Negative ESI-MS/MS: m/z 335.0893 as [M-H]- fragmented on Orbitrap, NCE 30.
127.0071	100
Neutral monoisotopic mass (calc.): 336.0965
Molecular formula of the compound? C13H16ClF3N4O
What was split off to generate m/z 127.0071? C8H11F3N2O
SMILES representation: O=C(NCC1CCN(CC(F)(F)F)C1)Nc1cncc(Cl)c1
